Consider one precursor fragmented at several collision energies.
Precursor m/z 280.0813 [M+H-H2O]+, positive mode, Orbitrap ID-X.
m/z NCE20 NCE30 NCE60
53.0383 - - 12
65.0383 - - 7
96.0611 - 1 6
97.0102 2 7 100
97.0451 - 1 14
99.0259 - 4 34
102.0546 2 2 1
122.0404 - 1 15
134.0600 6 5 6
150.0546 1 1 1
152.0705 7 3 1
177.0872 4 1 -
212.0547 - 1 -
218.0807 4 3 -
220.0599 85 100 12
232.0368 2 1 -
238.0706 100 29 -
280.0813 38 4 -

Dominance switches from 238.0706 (C10H13BNO3S+) to 97.0102 (C5H5S+) across the collision energy range.
Predicted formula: C12H16BNO5S
Connectivity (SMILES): O=C(O)CC1CCC(NC(=O)Cc2cccs2)B(O)O1
Which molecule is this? Vaborbactam
